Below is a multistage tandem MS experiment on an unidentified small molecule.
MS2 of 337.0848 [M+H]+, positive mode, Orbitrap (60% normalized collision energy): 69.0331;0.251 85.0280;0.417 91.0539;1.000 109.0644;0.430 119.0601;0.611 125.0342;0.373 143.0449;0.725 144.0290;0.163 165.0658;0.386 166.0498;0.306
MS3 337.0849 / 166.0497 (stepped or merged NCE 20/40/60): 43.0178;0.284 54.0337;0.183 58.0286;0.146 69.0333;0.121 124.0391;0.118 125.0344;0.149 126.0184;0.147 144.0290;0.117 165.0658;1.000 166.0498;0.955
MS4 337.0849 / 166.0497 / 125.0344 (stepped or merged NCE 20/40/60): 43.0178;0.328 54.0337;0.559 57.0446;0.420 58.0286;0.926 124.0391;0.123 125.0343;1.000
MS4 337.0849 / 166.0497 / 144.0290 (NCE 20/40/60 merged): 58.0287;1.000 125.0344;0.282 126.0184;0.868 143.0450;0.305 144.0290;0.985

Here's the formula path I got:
C15H17N2O5S+, minus C7H9NO2S gives C8H8NO3+
Best-fit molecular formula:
C15H16N2O5S
Connectivity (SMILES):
CC(=O)c1c(NNS(=O)(=O)c2ccc(C)cc2)oc(C)cc1=O
Identified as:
N'-(3-acetyl-4-hydroxy-6-methyl-2H-pyran-2-ylidene)-4-methylbenzenesulfonohydrazide
